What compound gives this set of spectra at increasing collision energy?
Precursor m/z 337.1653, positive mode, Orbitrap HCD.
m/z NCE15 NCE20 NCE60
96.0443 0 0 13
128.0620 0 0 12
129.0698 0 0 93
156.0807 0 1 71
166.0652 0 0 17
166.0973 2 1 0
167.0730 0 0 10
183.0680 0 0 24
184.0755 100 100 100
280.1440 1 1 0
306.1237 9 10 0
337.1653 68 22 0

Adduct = [M+H]+
Fragments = 306.1237 C18H16N3O2+; 184.0755 C12H10NO+; 183.0680 C12H9NO+; 167.0730 C12H9N+; 166.0652 C12H8N+; 156.0807 C11H10N+; 96.0443 C5H6NO+
Formula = C19H20N4O2
Smiles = CCn1ccc(C(=O)N(C)Cc2cccnc2Oc2ccccc2)n1
Name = 1-ETHYL-N-METHYL-N-[(2-PHENOXYPYRIDIN-3-YL)METHYL]-1H-PYRAZOLE-3-CARBOXAMIDE
